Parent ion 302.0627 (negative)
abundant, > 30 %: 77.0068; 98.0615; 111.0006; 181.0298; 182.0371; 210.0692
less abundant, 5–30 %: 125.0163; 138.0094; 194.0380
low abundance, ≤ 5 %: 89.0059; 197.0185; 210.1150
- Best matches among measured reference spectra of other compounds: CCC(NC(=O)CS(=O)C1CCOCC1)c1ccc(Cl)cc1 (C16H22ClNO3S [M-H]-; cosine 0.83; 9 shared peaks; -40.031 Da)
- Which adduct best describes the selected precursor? [M-H]-
- Neutral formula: C13H18ClNO3S
- Name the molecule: N-[1-(4-chlorophenyl)propyl]-2-(2-hydroxyethanesulfinyl)acetamide
- SMILES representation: CCC(NC(=O)CS(=O)CCO)c1ccc(Cl)cc1
- Which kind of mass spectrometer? Bruker timsTOF Pro 2
- CE: 40 eV
- Collision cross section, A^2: 169.5
